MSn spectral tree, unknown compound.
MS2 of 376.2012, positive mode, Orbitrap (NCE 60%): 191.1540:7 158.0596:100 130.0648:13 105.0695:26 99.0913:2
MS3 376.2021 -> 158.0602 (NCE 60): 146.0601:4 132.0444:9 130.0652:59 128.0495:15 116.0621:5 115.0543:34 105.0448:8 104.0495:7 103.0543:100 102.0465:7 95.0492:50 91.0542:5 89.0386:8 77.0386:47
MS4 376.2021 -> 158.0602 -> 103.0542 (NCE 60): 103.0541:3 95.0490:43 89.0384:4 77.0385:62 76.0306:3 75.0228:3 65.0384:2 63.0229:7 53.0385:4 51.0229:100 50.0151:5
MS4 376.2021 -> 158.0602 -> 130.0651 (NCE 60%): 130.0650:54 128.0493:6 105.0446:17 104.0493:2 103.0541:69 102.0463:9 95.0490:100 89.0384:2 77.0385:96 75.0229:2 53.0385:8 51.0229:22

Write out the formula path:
C23H26N3O2+ -(C13H18N2O)-> C10H8NO+ -(C2HNO)-> C8H7+
C23H26N3O2+ -(C13H18N2O)-> C10H8NO+ -(CO)-> C9H8N+
{"adduct": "[M+H]+", "formula": "C23H25N3O2", "smiles": "O=C(Cc1cc2ccccc2[nH]c1=O)N1CCN(CCc2ccccc2)CC1"}
